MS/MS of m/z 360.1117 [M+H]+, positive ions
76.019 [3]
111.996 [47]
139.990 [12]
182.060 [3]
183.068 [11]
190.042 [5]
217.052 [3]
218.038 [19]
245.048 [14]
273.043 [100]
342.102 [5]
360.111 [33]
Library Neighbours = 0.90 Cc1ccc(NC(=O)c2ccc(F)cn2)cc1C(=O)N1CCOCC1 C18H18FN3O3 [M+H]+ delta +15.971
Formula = C18H18ClN3O3
Rdbe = 11
Smiles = Cc1ccc(NC(=O)c2ccc(Cl)cn2)cc1C(=O)N1CCOCC1
Instrument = Bruker timsTOF Pro 2
Collision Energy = stepped 20/40/60 eV
Ccs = 189.8
